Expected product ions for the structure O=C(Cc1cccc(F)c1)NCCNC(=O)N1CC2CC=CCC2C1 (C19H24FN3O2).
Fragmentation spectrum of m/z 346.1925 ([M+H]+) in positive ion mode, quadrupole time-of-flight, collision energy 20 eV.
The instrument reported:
above 30% of base peak: 124.1126 [C8H14N+]	346.1930 [C19H25FN3O2+]	179.0987 [C10H12FN2+]. 5-30%: 223.0884 [C11H12FN2O2+]	87.0554 [C3H7N2O+]	150.0921	193.1342. below 5%: 210.1607.
Ion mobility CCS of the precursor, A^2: 190.7
